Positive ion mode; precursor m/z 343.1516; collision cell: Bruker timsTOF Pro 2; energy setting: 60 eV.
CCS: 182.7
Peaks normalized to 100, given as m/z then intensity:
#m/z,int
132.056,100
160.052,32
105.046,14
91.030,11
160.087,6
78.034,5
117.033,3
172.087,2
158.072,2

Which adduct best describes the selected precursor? [M+H]+
Enter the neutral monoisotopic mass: 342.1440
Parent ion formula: C16H19N6O3+
Assign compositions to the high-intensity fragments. 160.052 C8H6N3O+; 132.056 C7H6N3+; 105.046 C6H5N2+
Neutral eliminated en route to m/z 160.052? C8H13N3O2
What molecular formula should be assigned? C16H18N6O3
Compound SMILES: Cn1cc(OC2COCC2NC(=O)c2cnc3c(c2)ncn3C)cn1
Give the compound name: 3-methyl-N-[(3S,4S)-4-[(1-methyl-1H-pyrazol-4-yl)oxy]oxolan-3-yl]-3H-imidazo[4,5-b]pyridine-6-carboxamide
